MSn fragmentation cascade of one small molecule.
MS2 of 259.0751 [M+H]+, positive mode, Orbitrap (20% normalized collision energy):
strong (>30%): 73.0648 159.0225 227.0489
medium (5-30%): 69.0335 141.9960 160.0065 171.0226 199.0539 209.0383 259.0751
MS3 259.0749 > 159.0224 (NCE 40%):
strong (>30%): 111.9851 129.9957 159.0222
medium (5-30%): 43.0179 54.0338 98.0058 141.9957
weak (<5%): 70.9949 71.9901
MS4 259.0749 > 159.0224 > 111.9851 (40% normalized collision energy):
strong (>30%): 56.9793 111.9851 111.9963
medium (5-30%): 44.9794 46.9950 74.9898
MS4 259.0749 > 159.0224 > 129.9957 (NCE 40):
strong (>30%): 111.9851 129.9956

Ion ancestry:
C10H15N2O4S+ -(C5H8O2)-> C5H7N2O2S+ -(CH5NO)-> C4H2NOS+
C10H15N2O4S+ -(C5H8O2)-> C5H7N2O2S+ -(CH3N)-> C4H4NO2S+
Formula: C10H14N2O4S
Smiles: C(=O)(O)c1csc(CNC(=O)C(C)(C)OC)n1
